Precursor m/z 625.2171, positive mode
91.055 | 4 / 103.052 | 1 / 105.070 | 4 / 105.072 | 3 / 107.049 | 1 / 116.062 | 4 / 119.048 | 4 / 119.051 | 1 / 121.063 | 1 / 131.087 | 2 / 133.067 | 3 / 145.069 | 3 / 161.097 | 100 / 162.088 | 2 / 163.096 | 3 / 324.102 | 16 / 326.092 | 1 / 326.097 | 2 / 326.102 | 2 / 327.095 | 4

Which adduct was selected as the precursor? [2M+Na]+. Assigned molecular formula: C17H19NO2S. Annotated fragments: 161.097 C11H13O+; 116.062 C9H8+; 91.055 C7H7+. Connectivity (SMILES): COc1ccc(C(NC(=O)c2ccc(C)s2)C2CC2)cc1. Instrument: Bruker timsTOF Pro 2. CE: 60 eV. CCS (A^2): 247.3.
